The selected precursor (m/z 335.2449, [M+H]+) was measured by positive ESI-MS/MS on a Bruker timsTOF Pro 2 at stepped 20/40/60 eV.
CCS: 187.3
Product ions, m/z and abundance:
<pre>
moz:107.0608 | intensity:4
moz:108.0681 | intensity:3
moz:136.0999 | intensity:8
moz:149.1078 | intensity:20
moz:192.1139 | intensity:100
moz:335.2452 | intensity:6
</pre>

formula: C18H30N4O2
groups: urea; morpholine; imidazole
smiles: CC(C)CC1COCCN1C(=O)NCCc1cn2c(n1)CCCC2
name: N-(2-{5H,6H,7H,8H-imidazo[1,2-a]pyridin-2-yl}ethyl)-3-(2-methylpropyl)morpholine-4-carboxamide
